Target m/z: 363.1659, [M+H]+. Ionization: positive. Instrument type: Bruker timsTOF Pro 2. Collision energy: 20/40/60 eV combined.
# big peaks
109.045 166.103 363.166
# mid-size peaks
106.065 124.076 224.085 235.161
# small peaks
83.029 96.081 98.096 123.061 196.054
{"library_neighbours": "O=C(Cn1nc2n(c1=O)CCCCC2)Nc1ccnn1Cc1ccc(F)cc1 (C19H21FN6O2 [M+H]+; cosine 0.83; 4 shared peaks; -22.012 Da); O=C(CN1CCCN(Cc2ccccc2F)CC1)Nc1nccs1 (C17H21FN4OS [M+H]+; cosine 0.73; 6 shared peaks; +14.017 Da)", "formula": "C18H23FN4OS", "precursor_ion": "C18H24FN4OS+", "fragments": "235.161 C14H20FN2+, 224.085 C10H14N3OS+, 166.103 C10H13FN+, 124.076 C7H10NO+, 109.045 C7H6F+, 106.065 C7H8N+", "diagnostic_ions": "109.045 = fluorobenzyl", "groups": "amide, tertiary amine, benzene ring, pyrrolidine, thiazole, aryl fluoride", "smiles": "CN(CCN1CCCC1C(=O)Nc1nccs1)Cc1ccc(F)cc1"}
